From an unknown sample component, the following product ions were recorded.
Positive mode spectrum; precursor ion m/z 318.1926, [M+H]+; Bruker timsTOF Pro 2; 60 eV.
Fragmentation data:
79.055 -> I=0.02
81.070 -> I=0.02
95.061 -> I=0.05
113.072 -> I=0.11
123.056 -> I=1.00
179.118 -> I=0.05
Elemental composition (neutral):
C16H23N5O2
Inferred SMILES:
Cc1[nH]nc(C(=O)NC2CCC(Cc3nnc(CC)o3)C2)c1C
